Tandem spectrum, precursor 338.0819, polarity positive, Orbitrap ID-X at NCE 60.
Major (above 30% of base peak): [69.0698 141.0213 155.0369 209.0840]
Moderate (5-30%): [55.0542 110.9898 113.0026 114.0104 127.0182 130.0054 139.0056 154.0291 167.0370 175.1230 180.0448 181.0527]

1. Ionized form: [M+H]+
2. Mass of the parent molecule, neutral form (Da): 337.0749
3. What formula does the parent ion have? C16H18Cl2N3O+
4. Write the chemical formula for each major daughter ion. 209.0840 C11H14ClN2+, 181.0527 C9H10ClN2+, 167.0370 C8H8ClN2+, 155.0369 C7H8ClN2+, 141.0213 C6H6ClN2+, 139.0056 C6H4ClN2+, 130.0054 C5H5ClNO+, 69.0698 C5H9+
5. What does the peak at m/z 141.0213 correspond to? C6H6ClN2+
6. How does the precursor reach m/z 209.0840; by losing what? C5H4ClNO
7. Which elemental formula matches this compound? C16H17Cl2N3O
8. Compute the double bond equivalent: 9
9. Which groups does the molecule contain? aniline nitrogen, pyridine, piperidine, aryl chloride
10. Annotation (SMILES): C1(COc2ccncc2Cl)CCN(c2ccncc2Cl)CC1
